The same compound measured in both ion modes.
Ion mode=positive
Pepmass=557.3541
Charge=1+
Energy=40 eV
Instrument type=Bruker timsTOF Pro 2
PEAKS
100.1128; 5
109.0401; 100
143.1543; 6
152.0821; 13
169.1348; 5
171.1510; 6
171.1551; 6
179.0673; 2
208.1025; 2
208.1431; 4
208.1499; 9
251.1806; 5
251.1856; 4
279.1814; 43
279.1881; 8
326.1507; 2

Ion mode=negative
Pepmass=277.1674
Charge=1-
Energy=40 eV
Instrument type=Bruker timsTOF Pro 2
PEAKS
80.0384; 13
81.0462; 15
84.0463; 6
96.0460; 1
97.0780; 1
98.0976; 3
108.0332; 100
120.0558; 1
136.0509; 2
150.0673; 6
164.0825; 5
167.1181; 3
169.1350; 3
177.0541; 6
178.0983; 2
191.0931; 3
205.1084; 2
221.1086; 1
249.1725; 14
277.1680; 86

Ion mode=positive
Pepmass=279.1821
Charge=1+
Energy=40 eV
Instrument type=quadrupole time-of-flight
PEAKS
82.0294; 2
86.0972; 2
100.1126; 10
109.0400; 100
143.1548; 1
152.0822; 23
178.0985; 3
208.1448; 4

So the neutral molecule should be 278.1734 from 557.3541 as [2M+H]+, 278.1747 from 277.1674 as [M-H]-, 278.1748 from 279.1821 as [M+H]+.
Elemental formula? C14H22N4O2
What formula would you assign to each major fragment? from the [M+H]+ precursor, 208.1448 C11H18N3O+; 178.0985 C9H12N3O+; 152.0822 C7H10N3O+; 109.0400 C5H5N2O+; 100.1126 C6H14N+
What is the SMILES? O=C1C(C)N(C(=O)c2cn[nH]c2C)CCN1CC(C)C
